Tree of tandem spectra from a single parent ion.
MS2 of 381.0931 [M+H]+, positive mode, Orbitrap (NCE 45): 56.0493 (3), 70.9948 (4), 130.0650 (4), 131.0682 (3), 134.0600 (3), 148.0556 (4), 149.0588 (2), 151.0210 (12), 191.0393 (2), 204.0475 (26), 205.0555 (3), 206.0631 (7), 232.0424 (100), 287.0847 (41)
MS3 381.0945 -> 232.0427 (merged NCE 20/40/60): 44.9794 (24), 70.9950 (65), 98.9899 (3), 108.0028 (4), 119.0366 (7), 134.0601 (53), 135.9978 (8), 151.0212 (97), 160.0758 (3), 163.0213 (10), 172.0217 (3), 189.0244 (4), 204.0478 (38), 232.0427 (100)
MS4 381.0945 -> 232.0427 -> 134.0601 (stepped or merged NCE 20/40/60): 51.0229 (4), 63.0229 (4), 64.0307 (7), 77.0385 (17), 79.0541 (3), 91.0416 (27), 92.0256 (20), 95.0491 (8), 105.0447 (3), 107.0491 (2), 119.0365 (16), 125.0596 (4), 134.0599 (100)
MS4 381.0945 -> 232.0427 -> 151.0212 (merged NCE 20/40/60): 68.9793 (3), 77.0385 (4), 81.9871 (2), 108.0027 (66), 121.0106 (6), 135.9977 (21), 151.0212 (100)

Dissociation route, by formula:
C17H21N2O4S2+ -(C5H11NO2S)-> C12H10NO2S+
- Which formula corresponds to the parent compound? C17H20N2O4S2
- Class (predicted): Organic acids and derivatives > Carboxylic acids and derivatives > Amino acids, peptides, and analogues
- Putative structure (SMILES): c1(C(=O)NC(CCSC)C(=O)O)sc(-c2cccc(OC)c2)nc1C
